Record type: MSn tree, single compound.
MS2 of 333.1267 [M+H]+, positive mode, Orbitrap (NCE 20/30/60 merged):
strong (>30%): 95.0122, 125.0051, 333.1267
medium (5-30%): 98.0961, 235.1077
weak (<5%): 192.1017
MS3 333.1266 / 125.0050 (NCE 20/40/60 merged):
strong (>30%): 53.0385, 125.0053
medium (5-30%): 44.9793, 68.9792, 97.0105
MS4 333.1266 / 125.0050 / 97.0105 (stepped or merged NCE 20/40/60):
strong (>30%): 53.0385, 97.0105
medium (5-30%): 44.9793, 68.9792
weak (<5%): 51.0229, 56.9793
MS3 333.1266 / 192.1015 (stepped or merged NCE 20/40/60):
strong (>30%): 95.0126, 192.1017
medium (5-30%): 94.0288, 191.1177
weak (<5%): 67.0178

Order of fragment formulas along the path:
C17H21N2O3S+, minus C11H16N2O2 gives C6H5OS+, minus CO gives C5H5S+
C17H21N2O3S+, minus C6H7NOS gives C11H14NO2+
Question: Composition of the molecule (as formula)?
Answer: C17H20N2O3S
Question: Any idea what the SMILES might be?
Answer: Cc1csc(C(=O)NCC2CCN(C(=O)c3ccoc3)CC2)c1
